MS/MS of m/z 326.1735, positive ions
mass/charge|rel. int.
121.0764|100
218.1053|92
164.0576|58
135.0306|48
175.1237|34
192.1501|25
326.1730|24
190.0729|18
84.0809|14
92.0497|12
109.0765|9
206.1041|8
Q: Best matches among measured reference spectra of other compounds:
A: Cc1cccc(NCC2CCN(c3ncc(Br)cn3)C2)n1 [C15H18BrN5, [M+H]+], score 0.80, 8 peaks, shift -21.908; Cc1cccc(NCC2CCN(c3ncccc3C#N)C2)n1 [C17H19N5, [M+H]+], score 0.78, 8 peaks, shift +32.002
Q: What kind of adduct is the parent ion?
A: [M+H]+
Q: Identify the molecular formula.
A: C16H19N7O
Q: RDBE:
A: 11
Q: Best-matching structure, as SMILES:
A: Cc1cccc(NCC2CCN(c3nc(=O)c4cn[nH]c4[nH]3)C2)n1
Q: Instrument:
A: Bruker timsTOF Pro 2
Q: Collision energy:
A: 40 eV
Q: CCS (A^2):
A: 173.7
